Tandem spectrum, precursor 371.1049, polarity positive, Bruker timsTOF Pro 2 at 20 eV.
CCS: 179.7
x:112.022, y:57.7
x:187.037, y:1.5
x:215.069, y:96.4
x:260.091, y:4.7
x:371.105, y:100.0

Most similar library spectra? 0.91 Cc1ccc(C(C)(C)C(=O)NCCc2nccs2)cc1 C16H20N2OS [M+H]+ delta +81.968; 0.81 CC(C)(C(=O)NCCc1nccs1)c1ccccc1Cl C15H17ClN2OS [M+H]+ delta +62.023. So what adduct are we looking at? [M+H]+. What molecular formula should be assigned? C17H17F3N2O2S. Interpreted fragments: 215.069 C11H10F3O+. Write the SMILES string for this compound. CC(NC(=O)C1(c2cccc(OC(F)(F)F)c2)CCC1)c1nccs1.
